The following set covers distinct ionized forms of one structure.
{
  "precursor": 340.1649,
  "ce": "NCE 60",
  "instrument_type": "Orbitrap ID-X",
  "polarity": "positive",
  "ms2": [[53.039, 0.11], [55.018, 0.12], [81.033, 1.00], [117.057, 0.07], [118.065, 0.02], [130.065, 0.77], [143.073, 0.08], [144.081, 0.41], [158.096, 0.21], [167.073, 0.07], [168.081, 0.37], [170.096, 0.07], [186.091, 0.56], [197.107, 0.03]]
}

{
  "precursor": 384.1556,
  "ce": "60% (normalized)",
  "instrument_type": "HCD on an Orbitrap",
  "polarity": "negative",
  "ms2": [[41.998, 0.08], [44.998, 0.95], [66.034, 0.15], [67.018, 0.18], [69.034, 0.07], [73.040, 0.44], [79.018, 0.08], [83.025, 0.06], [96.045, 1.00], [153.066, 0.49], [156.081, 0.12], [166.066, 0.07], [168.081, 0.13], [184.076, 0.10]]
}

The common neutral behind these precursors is 339.1576 from 340.1649 as [M+H]+, 339.1574 from 384.1556 as [M+HCOO]-.
FORMULA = C19H21N3O3
FRAGMENTS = from the [M+HCOO]- precursor, 153.066 C7H9N2O2-; 96.045 C5H6NO-; 73.040 C2H5N2O-; 67.018 C4H3O-; 66.034 C4H4N-
NAME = N-({[(furan-2-yl)methyl]carbamoyl}methyl)-4-(1H-indol-3-yl)butanamide
SMILES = O=C(CCCc1c[nH]c2ccccc12)NCC(=O)NCc1ccco1
